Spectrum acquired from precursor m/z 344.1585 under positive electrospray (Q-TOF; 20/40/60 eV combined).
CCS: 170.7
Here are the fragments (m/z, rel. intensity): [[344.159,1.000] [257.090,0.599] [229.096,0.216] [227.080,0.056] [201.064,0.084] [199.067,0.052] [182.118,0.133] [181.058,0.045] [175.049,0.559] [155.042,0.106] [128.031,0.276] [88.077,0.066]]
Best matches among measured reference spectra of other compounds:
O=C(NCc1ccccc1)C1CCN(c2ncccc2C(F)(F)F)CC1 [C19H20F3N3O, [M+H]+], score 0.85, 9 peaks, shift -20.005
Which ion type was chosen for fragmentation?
[M+H]+
Formula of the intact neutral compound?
C16H20F3N3O2
List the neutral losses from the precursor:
C4H9NO (morpholine) to 257.090
Rings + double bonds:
7
Molecular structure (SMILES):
O=C(C1CCN(c2ncccc2C(F)(F)F)CC1)N1CCOCC1
